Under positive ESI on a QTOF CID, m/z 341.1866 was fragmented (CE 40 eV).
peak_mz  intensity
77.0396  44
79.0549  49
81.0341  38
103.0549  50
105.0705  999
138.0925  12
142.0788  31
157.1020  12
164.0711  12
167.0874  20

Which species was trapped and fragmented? [M+H]+. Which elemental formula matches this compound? C20H24N2O3. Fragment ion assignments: 142.0788 C11H10+; 105.0705 C8H9+; 103.0549 C8H7+; 81.0341 C5H5O+; 79.0549 C6H7+; 77.0396 C6H5+. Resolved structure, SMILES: CCN(Cc1ccoc1)C(=O)C1CCC(=O)N1Cc1ccc(C)cc1.
